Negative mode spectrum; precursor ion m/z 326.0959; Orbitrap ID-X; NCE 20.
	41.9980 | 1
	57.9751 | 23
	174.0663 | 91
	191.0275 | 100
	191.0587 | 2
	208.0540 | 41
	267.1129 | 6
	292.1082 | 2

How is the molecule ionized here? [M-H]-. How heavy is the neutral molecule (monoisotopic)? 327.1041. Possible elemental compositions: C14H15F2N3O4 (+0.3 ppm), C10H20ClFN5O2P (+1.4 ppm), C16H19ClFNO3 (-1.8 ppm), C17H17N3O2S (-3.0 ppm); 31 CHNOPSFCl formulas within 5 ppm. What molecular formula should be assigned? C17H17N3O2S. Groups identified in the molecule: amide, aniline nitrogen, benzene ring. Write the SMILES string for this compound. CC(=O)Nc1cccc(NC(=S)NC(=O)Cc2ccccc2)c1.
